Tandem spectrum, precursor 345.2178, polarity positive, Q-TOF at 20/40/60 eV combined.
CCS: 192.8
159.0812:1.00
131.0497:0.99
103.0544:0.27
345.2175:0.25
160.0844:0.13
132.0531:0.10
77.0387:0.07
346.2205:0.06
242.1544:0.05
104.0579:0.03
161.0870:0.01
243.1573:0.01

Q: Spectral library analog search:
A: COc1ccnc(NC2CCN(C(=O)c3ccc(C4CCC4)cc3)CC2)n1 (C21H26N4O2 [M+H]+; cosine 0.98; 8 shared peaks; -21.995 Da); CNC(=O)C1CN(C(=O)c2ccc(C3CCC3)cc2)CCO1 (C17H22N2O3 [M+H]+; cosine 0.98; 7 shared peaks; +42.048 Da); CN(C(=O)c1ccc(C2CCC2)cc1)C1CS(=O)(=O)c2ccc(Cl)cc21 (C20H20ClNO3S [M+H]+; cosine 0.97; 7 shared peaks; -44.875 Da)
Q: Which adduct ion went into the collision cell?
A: [M+H]+
Q: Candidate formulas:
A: C12H30ClFN6O2 (+0.7 ppm), C20H28N2O3 (+1.5 ppm), C18H33O4P (-3.3 ppm), C15H28F4N2O2 (+5.3 ppm); 27 CHNOPSFCl formulas within 10 ppm
Q: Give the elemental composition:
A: C20H28N2O3
Q: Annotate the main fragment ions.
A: 159.0812 C11H11O+; 131.0497 C9H7O+; 103.0544 C8H7+
Q: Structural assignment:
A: CCOC(=O)N(C)C1CCN(C(=O)c2ccc(C3CCC3)cc2)CC1
